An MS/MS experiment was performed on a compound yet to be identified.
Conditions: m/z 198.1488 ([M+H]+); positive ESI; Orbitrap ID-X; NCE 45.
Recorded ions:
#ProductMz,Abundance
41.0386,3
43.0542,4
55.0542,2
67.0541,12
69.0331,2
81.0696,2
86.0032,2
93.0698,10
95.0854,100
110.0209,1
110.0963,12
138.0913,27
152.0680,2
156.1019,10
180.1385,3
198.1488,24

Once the [M+H]+ adduct is accounted for, M = 198.1488 - 1.0073 = 197.1415 Da.
Nothing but C11H19NO2 fits inside 5 ppm (-0.3 ppm off, RDBE 3).
Key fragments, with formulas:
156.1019 C8H14NO2+, loss of propene (C3H6)
138.0913 C8H12NO+, loss of C3H8O
110.0963 C7H12N+, loss of C4H8O2
95.0854 C7H11+, loss of C4H9NO2
67.0541 C5H7+, loss of C6H13NO2
Fragments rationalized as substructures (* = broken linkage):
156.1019 *N1C2CCC1CC(C(=O)O)C2
138.0913 *C(=O)C1CC2CCC(C1)N2*
Pretty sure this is CC(C)N1C2CCC1CC(C(=O)O)C2 - formula checks out as C11H19NO2.
